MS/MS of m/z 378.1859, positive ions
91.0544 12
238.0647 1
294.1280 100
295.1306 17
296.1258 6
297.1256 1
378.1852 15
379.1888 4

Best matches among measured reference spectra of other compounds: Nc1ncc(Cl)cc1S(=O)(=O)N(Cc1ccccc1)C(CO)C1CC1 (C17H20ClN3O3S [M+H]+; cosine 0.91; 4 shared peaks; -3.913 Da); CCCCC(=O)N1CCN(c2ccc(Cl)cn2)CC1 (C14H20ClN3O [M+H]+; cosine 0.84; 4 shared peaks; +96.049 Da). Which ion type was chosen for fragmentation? [M+H]+. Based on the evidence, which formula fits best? C19H27N3O3S. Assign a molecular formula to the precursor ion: C19H28N3O3S+. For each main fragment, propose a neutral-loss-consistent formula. 294.1280 C14H20N3O2S+; 91.0544 C7H7+. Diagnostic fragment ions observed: 91.0544 = benzyl/tropylium. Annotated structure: C(O)C(C1CC1)N(Cc1ccccc1)S(=O)(=O)c1cn(C(C)CC)cn1. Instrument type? Bruker timsTOF Pro 2. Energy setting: 20 eV. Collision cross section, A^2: 184.0.
